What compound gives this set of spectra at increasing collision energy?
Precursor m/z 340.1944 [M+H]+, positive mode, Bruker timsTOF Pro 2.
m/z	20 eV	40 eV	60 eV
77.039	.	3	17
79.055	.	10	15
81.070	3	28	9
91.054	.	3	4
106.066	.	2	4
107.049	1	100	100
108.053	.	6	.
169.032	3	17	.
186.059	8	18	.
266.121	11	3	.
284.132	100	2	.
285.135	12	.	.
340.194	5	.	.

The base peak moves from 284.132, C14H22NO3S+, at the lowest energy to 107.049, C7H7O+, at the highest.
- Which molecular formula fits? C18H29NO3S
- Resolved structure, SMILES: CC(C)(C)OC1CC(NCc2ccc(S(C)(=O)=O)cc2)C1(C)C
